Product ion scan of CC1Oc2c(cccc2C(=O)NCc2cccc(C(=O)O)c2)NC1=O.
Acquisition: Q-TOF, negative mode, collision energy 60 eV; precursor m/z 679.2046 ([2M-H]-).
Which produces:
144.045 8
162.056 10
251.081 14
267.113 16
295.108 49
311.103 11
339.098 100
